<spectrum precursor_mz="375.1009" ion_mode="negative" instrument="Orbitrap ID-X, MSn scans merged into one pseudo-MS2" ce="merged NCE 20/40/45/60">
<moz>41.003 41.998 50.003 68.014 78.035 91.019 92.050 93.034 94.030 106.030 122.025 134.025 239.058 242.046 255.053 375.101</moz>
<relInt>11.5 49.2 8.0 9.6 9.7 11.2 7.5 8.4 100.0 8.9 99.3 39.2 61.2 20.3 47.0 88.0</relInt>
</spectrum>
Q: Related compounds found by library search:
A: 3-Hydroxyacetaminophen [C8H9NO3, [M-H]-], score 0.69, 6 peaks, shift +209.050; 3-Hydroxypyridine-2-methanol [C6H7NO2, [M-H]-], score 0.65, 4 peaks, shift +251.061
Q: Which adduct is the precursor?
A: [M-H]-
Q: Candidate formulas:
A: C13H20F4N2O4S (+0.5 ppm), C11H15ClF2N10O (-1.4 ppm), C18H20N2O5S (-3.0 ppm), C10H18F6N2O6 (+3.4 ppm); 71 CHNOPSFCl formulas within 5 ppm
Q: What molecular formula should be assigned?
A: C18H20N2O5S
Q: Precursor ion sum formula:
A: C18H19N2O5S-
Q: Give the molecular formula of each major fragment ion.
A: 239.058 C14H9NO3-, 134.025 C7H4NO2-, 122.025 C6H4NO2-, 91.019 C6H3O-, 41.998 CNO-
Q: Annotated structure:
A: CCN(CC)S(=O)(=O)c1ccc(NC(=O)c2ccc3c(c2)OCO3)cc1
